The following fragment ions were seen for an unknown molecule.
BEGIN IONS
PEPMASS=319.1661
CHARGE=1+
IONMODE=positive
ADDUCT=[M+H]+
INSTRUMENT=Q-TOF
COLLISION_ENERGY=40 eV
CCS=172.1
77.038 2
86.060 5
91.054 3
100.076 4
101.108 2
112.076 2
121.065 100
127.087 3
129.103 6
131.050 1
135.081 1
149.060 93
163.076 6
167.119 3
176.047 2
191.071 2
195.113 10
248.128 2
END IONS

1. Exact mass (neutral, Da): 318.1580
2. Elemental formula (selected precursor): C17H23N2O4+
3. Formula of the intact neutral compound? C17H22N2O4
4. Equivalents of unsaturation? 8
5. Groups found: amide; lactam; methoxy; benzene ring; piperazine
6. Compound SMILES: COc1ccc2c(c1)OCC2CC(=O)N1CCN(C)C(=O)C1C
